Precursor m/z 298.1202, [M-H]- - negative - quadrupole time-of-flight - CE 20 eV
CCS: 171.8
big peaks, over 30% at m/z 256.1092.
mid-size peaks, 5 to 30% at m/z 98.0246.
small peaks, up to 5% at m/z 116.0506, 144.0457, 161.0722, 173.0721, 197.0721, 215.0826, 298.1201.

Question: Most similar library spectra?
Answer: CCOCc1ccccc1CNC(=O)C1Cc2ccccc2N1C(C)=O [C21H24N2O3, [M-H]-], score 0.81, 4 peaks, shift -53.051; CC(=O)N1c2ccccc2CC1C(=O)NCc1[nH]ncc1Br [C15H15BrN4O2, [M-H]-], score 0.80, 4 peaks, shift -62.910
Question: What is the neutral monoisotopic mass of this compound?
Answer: 299.1270
Question: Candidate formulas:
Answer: C16H17N3O3 (+1.6 ppm), C13H18FN3O4 (-2.2 ppm), C9H22N3O6P (+9.5 ppm), C13H21N3O3S (-9.6 ppm); 32 CHNOPSFCl formulas within 10 ppm
Question: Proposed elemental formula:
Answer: C16H17N3O3
Question: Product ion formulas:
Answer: 256.1092 C14H14N3O2-; 215.0826 C12H11N2O2-; 161.0722 C9H9N2O-; 116.0506 C8H6N-; 98.0246 C4H4NO2-
Question: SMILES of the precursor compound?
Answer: N(Cc1cc(C)no1)C(=O)C1Cc2ccccc2N1C(C)=O
Question: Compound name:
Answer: (2S)-1-acetyl-N-[(3-methyl-1,2-oxazol-5-yl)methyl]-2,3-dihydro-1H-indole-2-carboxamide
